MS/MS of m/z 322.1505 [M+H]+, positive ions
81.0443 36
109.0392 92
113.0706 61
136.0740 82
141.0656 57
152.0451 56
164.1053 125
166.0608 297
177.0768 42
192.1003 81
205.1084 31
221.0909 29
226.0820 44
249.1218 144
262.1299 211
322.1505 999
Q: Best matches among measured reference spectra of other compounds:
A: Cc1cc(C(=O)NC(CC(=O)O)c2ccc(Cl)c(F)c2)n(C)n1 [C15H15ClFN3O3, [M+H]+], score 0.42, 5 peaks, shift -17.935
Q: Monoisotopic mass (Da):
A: 321.1437
Q: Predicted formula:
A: C14H19N5O4
Q: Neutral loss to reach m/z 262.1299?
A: C2H4O2
Q: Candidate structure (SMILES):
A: Cn1c(=O)c2c(nc(N3CCCC3)n2CC(=O)OC)n(C)c1=O
Q: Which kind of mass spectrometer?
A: Orbitrap ID-X
Q: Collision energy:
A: stepped or merged NCE 20/45/60
